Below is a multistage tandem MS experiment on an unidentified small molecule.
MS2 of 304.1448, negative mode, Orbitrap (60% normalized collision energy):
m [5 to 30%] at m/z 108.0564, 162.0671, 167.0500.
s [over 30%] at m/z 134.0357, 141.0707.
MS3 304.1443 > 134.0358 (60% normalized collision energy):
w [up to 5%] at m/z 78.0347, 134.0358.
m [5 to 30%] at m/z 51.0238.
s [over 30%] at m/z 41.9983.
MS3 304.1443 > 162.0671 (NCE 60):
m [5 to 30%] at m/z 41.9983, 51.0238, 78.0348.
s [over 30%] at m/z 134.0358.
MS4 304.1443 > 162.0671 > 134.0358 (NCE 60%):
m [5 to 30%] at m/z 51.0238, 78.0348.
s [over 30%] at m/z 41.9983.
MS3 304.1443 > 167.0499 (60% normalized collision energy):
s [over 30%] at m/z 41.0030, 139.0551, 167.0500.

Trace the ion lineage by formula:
C19H18N3O- -(C13H14)-> C6H4N3O-
C19H18N3O- -(C11H10)-> C8H8N3O- -(C2H4)-> C6H4N3O-
C19H18N3O- -(C7H11N3)-> C12H7O-
Adduct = [M-H]-
Formula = C19H19N3O
Smiles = O=C(Cc1ccc2ccccc2c1)Nc1cc(C2CCC2)[nH]n1
Name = CDK5 inhibitor 20-223
